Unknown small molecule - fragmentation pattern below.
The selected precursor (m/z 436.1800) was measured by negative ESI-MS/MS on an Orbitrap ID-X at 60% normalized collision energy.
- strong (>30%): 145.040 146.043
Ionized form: [M+Cl]-. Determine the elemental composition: C25H27N3O2. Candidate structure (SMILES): Cc1nc2ccccc2cc1C(=O)NC1CC2(CCN(C)CC2)Oc2ccccc21.
